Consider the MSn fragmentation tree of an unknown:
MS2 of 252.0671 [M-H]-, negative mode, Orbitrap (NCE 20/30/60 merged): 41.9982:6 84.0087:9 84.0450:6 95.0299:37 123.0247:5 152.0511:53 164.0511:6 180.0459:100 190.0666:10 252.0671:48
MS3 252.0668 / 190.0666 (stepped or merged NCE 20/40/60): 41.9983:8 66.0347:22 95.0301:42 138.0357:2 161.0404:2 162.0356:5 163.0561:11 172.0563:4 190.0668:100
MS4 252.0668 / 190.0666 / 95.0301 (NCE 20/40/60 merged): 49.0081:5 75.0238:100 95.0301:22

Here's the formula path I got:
C12H11FNO4-, minus CH2O3 gives C11H9FNO-, minus C5H5NO gives C6H4F-
Molecular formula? C12H12FNO4. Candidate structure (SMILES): OC1CC(C(=O)O)N(C(=O)c2ccc(F)cc2)C1.
